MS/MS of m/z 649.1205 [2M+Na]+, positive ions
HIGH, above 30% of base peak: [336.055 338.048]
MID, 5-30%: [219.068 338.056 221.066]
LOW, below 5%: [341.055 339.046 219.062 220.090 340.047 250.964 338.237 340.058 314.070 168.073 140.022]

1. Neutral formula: C13H16ClN3O2S
2. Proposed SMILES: CS(=O)(=O)NC1CCCN(c2c(Cl)cccc2C#N)C1
3. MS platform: Bruker timsTOF Pro 2
4. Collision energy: 60 eV
5. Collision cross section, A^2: 241.4
